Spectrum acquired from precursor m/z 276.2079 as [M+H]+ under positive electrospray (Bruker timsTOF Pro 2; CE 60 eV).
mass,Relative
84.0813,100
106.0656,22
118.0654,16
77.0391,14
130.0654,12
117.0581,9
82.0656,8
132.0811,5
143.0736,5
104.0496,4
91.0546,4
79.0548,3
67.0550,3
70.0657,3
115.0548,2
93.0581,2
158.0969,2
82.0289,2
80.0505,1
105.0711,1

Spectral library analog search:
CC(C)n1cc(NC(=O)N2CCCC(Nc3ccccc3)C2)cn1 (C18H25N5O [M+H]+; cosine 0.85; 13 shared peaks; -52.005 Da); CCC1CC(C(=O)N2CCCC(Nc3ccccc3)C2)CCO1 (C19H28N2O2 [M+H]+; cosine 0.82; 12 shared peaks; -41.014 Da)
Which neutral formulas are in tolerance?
C14H30NO2P (-2.9 ppm), C16H25N3O (+3.1 ppm), C9H22FN9 (+8.7 ppm); 6 CHNOPSFCl formulas within 10 ppm
What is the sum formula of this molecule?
C16H25N3O
Substructures:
aniline nitrogen; urea; benzene ring; piperidine
Report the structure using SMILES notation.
CC(C)(C)NC(=O)N1CCCC(Nc2ccccc2)C1
